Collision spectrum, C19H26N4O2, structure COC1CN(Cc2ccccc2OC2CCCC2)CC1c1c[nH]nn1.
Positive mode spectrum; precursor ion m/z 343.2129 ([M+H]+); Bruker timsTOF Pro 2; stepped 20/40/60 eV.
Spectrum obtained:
mz=343.213 int=41
mz=175.113 int=13
mz=107.049 int=100
mz=79.054 int=11
mz=77.039 int=16
Collision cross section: 180.4
